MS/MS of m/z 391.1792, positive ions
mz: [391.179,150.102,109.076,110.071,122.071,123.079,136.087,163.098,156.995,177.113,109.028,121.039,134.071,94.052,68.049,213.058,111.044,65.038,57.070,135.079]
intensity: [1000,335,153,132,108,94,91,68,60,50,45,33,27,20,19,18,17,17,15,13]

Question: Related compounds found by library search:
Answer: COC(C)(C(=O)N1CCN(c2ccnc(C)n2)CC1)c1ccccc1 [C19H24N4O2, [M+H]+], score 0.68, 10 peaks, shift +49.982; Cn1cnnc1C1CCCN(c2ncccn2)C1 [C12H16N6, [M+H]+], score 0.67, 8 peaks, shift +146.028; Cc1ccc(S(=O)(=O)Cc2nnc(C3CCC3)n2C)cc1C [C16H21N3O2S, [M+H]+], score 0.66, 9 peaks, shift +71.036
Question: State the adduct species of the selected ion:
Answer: [M+H]+
Question: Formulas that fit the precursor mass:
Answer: C14H27ClN8OS (+0.6 ppm), C19H26N4O3S (-1.6 ppm), C11H28ClFN8O2S (-2.4 ppm), C11H25ClF2N8O3 (+3.3 ppm), C18H31Cl2F3O (+3.9 ppm); 55 CHNOPSFCl formulas within 5 ppm
Question: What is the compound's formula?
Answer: C19H26N4O3S
Question: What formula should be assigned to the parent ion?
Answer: C19H27N4O3S+
Question: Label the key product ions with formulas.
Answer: 150.102 C8H12N3+; 136.087 C7H10N3+; 123.079 C6H9N3+; 122.071 C6H8N3+; 110.071 C5H8N3+
Question: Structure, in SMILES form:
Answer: N1(S(=O)(=O)c2ccc(OCCCC)cc2)CCN(c2ncncc2C)CC1
Question: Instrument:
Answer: Orbitrap ID-X
Question: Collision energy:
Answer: stepped or merged NCE 20/45/60
